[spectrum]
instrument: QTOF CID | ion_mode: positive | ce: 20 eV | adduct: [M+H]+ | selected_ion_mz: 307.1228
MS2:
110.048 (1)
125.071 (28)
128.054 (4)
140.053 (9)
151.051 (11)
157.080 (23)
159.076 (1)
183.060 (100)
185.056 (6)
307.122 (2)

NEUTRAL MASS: 306.1150
PRECURSOR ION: C14H19N4O2S+
FRAGMENTS: 183.060 C8H11N2OS+, 157.080 C7H13N2S+, 151.051 C7H7N2O2+, 140.053 C7H10NS+, 128.054 C6H10NS+, 125.071 C6H9N2O+
FORMULA: C14H18N4O2S
RDBE: 8
GROUPS: methoxy; urea; pyridine; thiazole
SMILES: COc1ncccc1NC(=O)NCC(C)c1ncc(C)s1
